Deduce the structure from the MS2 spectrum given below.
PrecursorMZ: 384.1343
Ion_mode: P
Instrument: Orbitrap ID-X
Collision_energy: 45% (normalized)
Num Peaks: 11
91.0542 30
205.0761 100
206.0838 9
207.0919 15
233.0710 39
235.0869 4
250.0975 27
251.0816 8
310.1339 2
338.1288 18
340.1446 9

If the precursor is [M+H]+, then M = 384.1343 - 1.0073 = 383.1270 Da.
Of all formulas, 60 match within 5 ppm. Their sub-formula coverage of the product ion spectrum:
C23H17N3O3 +0.1 ppm, 100%
C16H22F4NO3P -0.8 ppm, 100%
C13H15F2N9O3 +1.1 ppm, 100%
C17H18N7O2P +2.8 ppm, 90%
Candidate C23H17N3O3 preferred (+0.1 ppm, RDBE 17); candidates such as C13H15F2N9O3 achieve the same coverage only with more heteroatom kinds.
Interpretation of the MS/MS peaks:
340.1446 C22H18N3O+, loss of carbon dioxide (CO2)
338.1288 C22H16N3O+, loss of formic acid (or H2O + CO) (CH2O2)
250.0975 C15H12N3O+, loss of C8H6O2
235.0869 C15H11N2O+, loss of C8H7NO2
233.0710 C15H9N2O+, loss of C8H9NO2
207.0919 C14H11N2+, loss of C9H7NO3
206.0838 C14H10N2+, loss of C9H8NO3
205.0761 C14H9N2+, loss of C9H9NO3
91.0542 C7H7+, loss of C16H11N3O3; benzyl/tropylium
Structural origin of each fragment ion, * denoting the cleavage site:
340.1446 *C(NC(=O)c1cc(-c2ccccn2)nc2ccccc12)c1ccccc1
338.1288 *C(NC(=O)c1cc(-c2ccccn2)nc2ccccc12)c1ccccc1
250.0975 *NC(=O)c1cc(-c2ccccn2)nc2ccccc12
235.0869 *C(=O)c1cc(-c2ccccn2)nc2ccccc12
It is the C23H17N3O3 compound drawn as c1ccc2nc(-c3ccccn3)cc(C(=O)NC(C(=O)O)c3ccccc3)c2c1.
